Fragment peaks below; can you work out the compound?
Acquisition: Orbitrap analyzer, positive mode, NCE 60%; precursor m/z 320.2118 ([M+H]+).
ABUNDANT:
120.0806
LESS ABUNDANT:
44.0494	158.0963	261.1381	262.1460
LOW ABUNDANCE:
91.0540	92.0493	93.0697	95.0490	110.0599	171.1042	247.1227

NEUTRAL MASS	319.2048
FRAGMENTS	262.1460 C18H18N2+, 261.1381 C18H17N2+, 158.0963 C11H12N+, 120.0806 C8H10N+, 44.0494 C2H6N+
FORMULA	C21H25N3
RDBE	11
GROUPS	tertiary amine; benzene ring; pyridine; indole
SMILES	Cc1ccc2c(c1)c1c(n2CCc2ccc(C)nc2)CCN(C)C1
NAME	Dimebolin
